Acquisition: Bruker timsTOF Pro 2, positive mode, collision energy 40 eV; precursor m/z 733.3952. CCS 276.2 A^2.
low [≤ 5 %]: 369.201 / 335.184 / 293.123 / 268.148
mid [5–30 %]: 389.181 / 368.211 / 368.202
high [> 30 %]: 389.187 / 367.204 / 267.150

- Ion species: [2M+H]+
- Neutral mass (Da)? 366.1943
- Formula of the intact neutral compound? C22H26N2O3
- Which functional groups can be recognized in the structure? amide, methoxy, benzene ring
- Can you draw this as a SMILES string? COC(C)CC(=O)Nc1ccc(CC(=O)N2CCCc3ccccc32)cc1
- Which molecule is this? 3-methoxy-N-{4-[2-oxo-2-(1,2,3,4-tetrahydroquinolin-1-yl)ethyl]phenyl}butanamide
